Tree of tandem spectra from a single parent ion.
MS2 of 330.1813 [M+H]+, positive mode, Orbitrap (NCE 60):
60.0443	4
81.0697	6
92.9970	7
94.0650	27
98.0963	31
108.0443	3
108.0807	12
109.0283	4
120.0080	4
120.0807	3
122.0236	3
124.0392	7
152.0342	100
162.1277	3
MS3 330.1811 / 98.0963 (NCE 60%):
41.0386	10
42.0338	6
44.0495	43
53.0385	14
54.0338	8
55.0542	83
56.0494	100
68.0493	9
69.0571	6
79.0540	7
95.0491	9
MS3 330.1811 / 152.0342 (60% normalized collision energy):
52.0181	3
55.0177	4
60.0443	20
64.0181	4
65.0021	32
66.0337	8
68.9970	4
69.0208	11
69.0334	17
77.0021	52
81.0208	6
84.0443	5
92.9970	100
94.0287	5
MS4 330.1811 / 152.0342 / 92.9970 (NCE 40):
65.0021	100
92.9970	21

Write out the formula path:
C18H24N3O3+, minus C12H12N2O3 gives C6H12N+
C18H24N3O3+, minus C11H18N2 gives C7H6NO3+, minus C2H5NO gives C5HO2+
Question: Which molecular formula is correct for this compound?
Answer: C18H23N3O3
Question: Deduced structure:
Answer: COc1cc(=O)[nH]cc1C(=O)N1CCCCCC1c1cccn1C
